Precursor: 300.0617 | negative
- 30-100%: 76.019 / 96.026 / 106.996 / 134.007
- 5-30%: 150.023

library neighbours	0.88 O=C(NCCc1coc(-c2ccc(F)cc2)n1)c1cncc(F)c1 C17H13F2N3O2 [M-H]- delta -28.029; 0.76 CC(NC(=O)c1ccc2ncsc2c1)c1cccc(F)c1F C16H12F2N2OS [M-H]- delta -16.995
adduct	[M-H]-
formula	C15H12FN3OS
fragments	150.023 C7H3FN2O-; 134.007 C7H4NS-; 96.026 C5H3FN-; 76.019 C5H2N-
groups	amide; benzene ring; pyridine; thiazole; aryl fluoride
smiles	CC(NC(=O)c1ccc2ncsc2c1)c1cncc(F)c1
instrument	Bruker timsTOF Pro 2
collision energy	60 eV
ccs	170.6
